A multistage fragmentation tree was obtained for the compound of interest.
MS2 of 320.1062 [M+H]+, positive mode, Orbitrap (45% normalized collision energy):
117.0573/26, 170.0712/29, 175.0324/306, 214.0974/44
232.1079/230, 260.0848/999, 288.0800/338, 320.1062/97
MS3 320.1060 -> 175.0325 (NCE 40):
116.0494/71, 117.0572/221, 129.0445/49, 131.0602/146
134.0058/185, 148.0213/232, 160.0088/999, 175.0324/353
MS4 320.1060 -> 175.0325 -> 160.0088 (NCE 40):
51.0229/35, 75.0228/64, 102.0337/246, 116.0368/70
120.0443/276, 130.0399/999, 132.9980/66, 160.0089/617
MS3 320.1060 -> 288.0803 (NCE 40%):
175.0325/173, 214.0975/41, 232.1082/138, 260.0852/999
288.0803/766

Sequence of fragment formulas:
C15H18N3O3S+ -(C6H11NO3)-> C9H7N2S+ -(CH3)-> C8H4N2S+
C15H18N3O3S+ -(CH4O)-> C14H14N3O2S+
Identify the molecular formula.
C15H17N3O3S
Tentative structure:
COC(=O)CSc1nc(N2CCOCC2)c2ccccc2n1
